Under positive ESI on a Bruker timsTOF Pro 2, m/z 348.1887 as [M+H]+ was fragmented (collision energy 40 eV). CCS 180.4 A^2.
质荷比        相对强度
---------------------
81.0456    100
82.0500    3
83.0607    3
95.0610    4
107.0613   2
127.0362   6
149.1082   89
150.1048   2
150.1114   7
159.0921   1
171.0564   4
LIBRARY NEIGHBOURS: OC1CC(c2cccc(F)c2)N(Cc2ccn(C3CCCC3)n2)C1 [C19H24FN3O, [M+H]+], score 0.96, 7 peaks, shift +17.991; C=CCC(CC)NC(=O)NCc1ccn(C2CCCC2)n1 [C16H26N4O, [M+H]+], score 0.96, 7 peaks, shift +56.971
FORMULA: C19H23F2N3O
SMILES: OC1CC(c2ccc(F)c(F)c2)N(Cc2ccn(C3CCCC3)n2)C1
